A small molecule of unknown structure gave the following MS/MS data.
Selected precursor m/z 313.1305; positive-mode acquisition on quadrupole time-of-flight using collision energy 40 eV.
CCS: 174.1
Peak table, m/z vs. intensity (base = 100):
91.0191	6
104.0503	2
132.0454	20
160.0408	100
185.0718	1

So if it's [M+H]+, the molecule itself is 313.1305 - 1.0073 = 312.1232 Da.
Got 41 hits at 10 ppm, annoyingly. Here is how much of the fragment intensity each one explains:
C13H17FN4O4 -0.5 ppm, 100%
C9H16N10OS +1.0 ppm, 100%
C16H16N4O3 +3.1 ppm, 100%
Result: C16H16N4O3 (+3.1 ppm, RDBE 11). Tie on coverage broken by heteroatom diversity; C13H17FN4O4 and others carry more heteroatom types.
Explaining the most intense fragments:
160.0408 C9H6NO2+, loss of C7H11N3O
132.0454 C8H6NO+, loss of C8H11N3O2
Solution: N-[(1S,2R,3R)-3-hydroxy-2-(1H-pyrazol-1-yl)cyclobutyl]-2-methyl-1,3-benzoxazole-5-carboxamide (C16H16N4O3), SMILES Cc1nc2cc(C(=O)NC3CC(O)C3n3cccn3)ccc2o1.
The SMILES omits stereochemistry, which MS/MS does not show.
